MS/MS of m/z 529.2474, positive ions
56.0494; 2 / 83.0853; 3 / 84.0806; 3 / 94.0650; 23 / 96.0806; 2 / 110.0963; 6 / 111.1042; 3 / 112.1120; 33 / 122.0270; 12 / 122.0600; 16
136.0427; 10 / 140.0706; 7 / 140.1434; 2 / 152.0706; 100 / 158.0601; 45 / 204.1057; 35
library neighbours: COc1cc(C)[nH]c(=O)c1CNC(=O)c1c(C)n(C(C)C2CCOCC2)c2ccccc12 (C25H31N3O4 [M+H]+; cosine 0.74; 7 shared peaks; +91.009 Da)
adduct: [M+H]+
neutral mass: 528.2406
formula: C27H36N4O5S
precursor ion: C27H37N4O5S+
fragments: 204.1057 C9H18NO2S+; 158.0601 C10H8NO+; 152.0706 C8H10NO2+; 136.0427 C4H10NO2S+; 122.0600 C7H8NO+; 122.0270 C3H8NO2S+; 112.1120 C7H14N+; 94.0650 C6H8N+
class: Organoheterocyclic compounds > Indoles and derivatives > Indolecarboxylic acids and derivatives
smiles: CCS(=O)(=O)N1CCC(C(C)n2c(C)c(C(=O)NCc3c(OC)cc(C)[nH]c3=O)c3ccccc32)CC1
instrument: Orbitrap ID-X
collision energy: 60% (normalized)
